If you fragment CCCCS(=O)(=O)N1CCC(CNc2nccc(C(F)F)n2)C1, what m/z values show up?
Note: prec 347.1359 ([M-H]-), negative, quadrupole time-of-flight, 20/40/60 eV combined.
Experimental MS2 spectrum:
126.0478:3[C5H5FN3-] 136.0439:2[C4H10NO2S-] 144.0384:28[C5H4F2N3-] 227.1118:100[C10H13F2N4-] 347.1366:43[C14H21F2N4O2S-]
Collision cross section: 174.9
